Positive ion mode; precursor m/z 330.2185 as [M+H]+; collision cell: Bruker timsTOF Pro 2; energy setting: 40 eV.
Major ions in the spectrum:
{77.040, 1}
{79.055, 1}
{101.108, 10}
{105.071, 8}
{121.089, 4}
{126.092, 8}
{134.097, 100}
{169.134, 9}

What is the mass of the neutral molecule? 329.2103. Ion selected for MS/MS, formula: C19H28N3O2+. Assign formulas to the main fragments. 169.134 C9H17N2O+, 134.097 C9H12N+, 126.092 C7H12NO+, 105.071 C8H9+, 101.108 C5H13N2+. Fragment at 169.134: C9H17N2O+. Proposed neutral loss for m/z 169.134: C10H11NO. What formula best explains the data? C19H27N3O2. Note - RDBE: 8. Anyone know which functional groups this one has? amide, aniline nitrogen, benzene ring. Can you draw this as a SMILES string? Cc1cccc(C)c1NCC(=O)N1CCCN(C(=O)C2CC2)CC1.
